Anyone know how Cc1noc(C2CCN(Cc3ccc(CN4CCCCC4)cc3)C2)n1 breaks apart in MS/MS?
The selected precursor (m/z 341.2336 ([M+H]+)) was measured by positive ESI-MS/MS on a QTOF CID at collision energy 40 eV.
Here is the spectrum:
strong (>30%): 170.0967 [C12H12N+] 172.1125 [C12H14N+] 198.0916
medium (5-30%): 91.0546 [C7H7+] 105.0706 [C8H9+] 128.0626 [C10H8+] 130.0647 [C9H8N+] 131.0731 [C9H9N+] 143.0867 [C11H11+] 144.0812 [C10H10N+] 155.0734 [C11H9N+] 157.0887 [C11H11N+] 169.0888 [C12H11N+] 256.1448 [C15H18N3O+]
weak (<5%): 104.0627 [C8H8+] 129.0710 [C10H9+] 141.0697 [C11H9+] 142.0783 [C11H10+] 168.0812 [C12H10N+] 188.1438 [C13H18N+]
Collision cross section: 176.9
